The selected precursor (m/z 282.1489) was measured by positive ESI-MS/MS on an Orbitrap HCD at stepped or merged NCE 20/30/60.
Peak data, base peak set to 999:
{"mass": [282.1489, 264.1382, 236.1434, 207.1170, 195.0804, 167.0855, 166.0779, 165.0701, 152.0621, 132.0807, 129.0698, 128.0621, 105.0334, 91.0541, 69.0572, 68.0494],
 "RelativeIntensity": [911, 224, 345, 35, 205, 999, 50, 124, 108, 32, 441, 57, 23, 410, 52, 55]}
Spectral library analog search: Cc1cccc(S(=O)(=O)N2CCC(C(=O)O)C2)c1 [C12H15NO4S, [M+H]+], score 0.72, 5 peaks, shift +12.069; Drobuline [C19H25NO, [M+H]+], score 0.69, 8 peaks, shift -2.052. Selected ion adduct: [M+H]+. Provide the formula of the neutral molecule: C18H19NO2. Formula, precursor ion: C18H20NO2+. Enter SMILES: O=C(O)C(c1ccccc1)(c1ccccc1)C1CCNC1. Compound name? (S)-2,2-diphenyl-2-(pyrrolidin-3-yl)acetic acid.
